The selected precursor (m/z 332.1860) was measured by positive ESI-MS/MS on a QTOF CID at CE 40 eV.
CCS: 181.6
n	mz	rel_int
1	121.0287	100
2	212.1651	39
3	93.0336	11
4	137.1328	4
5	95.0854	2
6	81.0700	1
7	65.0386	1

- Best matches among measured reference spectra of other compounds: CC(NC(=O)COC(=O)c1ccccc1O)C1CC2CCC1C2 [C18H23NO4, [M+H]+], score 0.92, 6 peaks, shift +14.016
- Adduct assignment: [M+H]+
- What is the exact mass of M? 331.1784
- Candidate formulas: C19H25NO4 (+1.1 ppm), C17H27F2NOS (+1.8 ppm), C20H21N5 (-2.9 ppm), C17H22FN5O (-6.4 ppm), C10H24F3N7S (+6.4 ppm); 28 CHNOPSFCl formulas within 10 ppm
- Chemical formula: C19H25NO4
- Which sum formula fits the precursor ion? C19H26NO4+
- Main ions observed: 212.1651 C12H22NO2+, 137.1328 C10H17+, 121.0287 C7H5O2+, 93.0336 C6H5O+
- Functional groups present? ester; amide; phenol; benzene ring; pyrrolidine
- Structural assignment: CC1(C)CC2CC(C)(CN2C(=O)COC(=O)c2ccc(O)cc2)C1
- Assigned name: 2-oxo-2-{1,3,3-trimethyl-6-azabicyclo[3.2.1]octan-6-yl}ethyl 4-hydroxybenzoate
